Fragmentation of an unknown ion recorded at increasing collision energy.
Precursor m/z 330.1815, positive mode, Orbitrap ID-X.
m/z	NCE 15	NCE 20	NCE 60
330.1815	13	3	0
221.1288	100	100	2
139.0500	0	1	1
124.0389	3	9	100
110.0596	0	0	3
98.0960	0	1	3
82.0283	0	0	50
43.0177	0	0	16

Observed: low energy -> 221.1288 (C12H17N2O2+) base peak; high energy -> 124.0389 (C6H6NO2+) base peak.
adduct	[M+H]+
fragments	221.1288 C12H17N2O2+; 124.0389 C6H6NO2+; 82.0283 C4H4NO+; 43.0177 C2H3O+
formula	C18H23N3O3
smiles	c1(OCC2CCCN(C(=O)c3c(C)noc3C)C2)ccnc(C)c1
